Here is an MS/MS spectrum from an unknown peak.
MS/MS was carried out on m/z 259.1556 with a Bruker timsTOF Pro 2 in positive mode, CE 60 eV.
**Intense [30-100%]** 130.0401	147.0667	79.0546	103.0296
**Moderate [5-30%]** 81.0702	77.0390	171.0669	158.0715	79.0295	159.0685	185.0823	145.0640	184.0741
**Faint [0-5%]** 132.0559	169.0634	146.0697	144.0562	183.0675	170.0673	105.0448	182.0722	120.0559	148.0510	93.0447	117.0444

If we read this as [M+H]+, the neutral should be 259.1556 - 1.0073 = 258.1483 Da.
Formula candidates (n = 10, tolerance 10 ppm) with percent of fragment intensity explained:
C14H18N4O +1.0 ppm, 96%
C11H19FN4O2 -3.4 ppm, 27%
C12H23N2O2P -5.4 ppm, 83%
C13H22O5 +6.2 ppm, 34%
C7H15FN10 +7.0 ppm, 50%
Top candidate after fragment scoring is C14H18N4O at +1.0 ppm with RDBE 8.
Major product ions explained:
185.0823 C10H9N4+, loss of C4H10O
171.0669 C9H7N4+, loss of C5H12O
159.0685 C8H7N4+, loss of C6H12O
158.0715 C9H8N3+, loss of C5H11NO
147.0667 C7H7N4+, loss of C7H12O
130.0401 C7H4N3+, loss of C7H15NO
81.0702 C6H9+, loss of C8H10N4O
79.0546 C6H7+, loss of C8H12N4O
77.0390 C6H5+, loss of C8H14N4O
Which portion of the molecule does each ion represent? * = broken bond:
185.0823 *CCC(*)Nc1ccc2nccnc2n1
171.0669 *CC(*)Nc1ccc2nccnc2n1
159.0685 *C(*)Nc1ccc2nccnc2n1
147.0667 *Nc1ccc2nccnc2n1
Result: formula C14H18N4O, SMILES COC1CCCCC1Nc1ccc2nccnc2n1
